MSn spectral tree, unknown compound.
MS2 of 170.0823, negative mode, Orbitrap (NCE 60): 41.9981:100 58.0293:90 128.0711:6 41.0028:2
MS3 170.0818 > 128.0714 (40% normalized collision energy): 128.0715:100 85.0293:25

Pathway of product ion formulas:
C8H12NO3- -(C2H2O)-> C6H10NO2-
{"adduct": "[M-H]-", "formula": "C8H13NO3", "smiles": "CC(=O)N1CCC(C)(C(=O)O)C1", "name": "1-acetyl-3-methylpyrrolidine-3-carboxylic acid"}
